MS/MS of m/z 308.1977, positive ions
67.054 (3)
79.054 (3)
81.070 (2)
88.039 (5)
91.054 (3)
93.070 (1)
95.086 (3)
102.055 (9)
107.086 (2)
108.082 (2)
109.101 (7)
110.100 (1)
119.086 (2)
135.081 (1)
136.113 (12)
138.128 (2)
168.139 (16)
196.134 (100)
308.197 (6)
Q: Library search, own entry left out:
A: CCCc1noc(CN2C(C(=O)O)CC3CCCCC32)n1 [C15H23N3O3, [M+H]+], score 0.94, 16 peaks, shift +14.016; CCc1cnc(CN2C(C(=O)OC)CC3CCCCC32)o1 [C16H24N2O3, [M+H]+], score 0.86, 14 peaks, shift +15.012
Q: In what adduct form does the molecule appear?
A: [M+H]+
Q: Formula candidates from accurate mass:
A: C9H25N9OS (+0.5 ppm), C14H30NO4P (-2.7 ppm), C16H25N3O3 (+2.7 ppm), C14H22FN7 (-5.4 ppm), C9H22FN9O2 (+7.7 ppm); 14 CHNOPSFCl formulas within 10 ppm
Q: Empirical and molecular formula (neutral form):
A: C16H25N3O3
Q: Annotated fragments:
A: 196.134 C11H18NO2+, 168.139 C10H18NO+, 136.113 C9H14N+
Q: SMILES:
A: CCCc1noc(CN2C(C(=O)OC)CC3CCCCC32)n1
Q: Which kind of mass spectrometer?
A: Bruker timsTOF Pro 2
Q: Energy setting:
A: 20/40/60 eV combined
Q: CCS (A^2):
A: 173.3
